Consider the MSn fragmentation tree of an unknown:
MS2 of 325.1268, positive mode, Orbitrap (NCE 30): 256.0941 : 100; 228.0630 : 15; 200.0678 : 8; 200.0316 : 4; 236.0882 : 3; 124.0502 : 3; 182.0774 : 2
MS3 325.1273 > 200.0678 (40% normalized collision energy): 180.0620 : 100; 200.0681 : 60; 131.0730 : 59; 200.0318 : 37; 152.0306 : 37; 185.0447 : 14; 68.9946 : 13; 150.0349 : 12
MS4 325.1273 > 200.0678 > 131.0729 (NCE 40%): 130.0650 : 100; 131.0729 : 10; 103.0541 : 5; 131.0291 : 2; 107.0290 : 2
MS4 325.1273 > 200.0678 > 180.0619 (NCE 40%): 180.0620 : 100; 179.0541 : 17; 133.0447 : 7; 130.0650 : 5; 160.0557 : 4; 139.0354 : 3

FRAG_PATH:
C15H16F3N4O+ -(C5H7N3O)-> C10H9F3N+ -(CF3)-> C9H9N+
C15H16F3N4O+ -(C5H7N3O)-> C10H9F3N+ -(FH)-> C10H8F2N+
Ion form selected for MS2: [M+H]+
Formula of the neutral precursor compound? C15H15F3N4O
Candidate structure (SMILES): O=C(CCn1ccnn1)N1CCCc2cc(C(F)(F)F)ccc21
